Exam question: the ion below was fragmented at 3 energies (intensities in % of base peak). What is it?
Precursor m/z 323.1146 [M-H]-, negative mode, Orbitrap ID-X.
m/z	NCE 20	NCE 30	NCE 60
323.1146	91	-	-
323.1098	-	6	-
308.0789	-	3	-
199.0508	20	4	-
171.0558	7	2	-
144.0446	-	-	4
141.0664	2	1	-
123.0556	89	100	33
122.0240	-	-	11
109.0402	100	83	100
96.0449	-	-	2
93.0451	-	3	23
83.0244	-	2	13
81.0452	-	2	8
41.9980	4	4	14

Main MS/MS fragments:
199.0508 C11H7N2O2-; 123.0556 C6H7N2O-; 109.0402 C5H5N2O-; 41.9980 CNO-
Neutral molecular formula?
C17H16N4O3
Identify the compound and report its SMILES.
c1cc(-c2ccoc2)ncc1CNC(=O)Cn1cnc(C)cc1=O
